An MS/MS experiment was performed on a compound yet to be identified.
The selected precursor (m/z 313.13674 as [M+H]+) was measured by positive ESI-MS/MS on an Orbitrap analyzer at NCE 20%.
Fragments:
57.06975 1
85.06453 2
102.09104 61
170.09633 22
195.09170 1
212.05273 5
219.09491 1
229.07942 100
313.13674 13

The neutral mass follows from [M+H]+ as 313.13674 - 1.0073 = 312.1295 Da.
A 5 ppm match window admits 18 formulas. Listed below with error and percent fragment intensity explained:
C10H16N8O4 0.0 ppm, 88%
C18H20N2OS -0.5 ppm, 100%
C12H19F3N2O4 -0.7 ppm, 88%
C8H18F2N8OS +0.7 ppm, 99%
C9H20N4O8 +4.3 ppm, 88%
Most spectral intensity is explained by C18H20N2OS; it sits at -0.5 ppm with RDBE 10.
Consistent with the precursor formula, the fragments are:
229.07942 C13H13N2S+, loss of C5H8O
212.05273 C13H10NS+, loss of C5H11NO
170.09633 C12H12N+, loss of C6H9NOS
102.09104 C5H12NO+, loss of C13H9NS
Result: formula C18H20N2OS, SMILES c1ccc2c3c(ccc(NC(=S)NC(=O)CC(C)C)c13)CC2
